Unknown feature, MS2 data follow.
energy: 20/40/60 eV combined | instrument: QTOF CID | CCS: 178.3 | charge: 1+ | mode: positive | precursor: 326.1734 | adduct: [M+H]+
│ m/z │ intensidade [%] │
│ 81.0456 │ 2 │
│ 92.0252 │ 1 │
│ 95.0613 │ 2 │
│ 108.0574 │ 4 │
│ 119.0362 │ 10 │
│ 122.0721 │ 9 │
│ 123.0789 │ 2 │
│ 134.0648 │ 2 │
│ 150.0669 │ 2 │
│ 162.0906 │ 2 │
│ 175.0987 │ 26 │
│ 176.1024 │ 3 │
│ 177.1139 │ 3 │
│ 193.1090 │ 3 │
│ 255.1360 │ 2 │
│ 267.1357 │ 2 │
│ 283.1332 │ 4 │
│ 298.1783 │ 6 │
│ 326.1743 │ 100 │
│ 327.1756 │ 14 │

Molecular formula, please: C16H19N7O. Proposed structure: CN(Cc1ncccn1)C(=O)c1cc(C(C)(C)C)n2ncnc2n1.
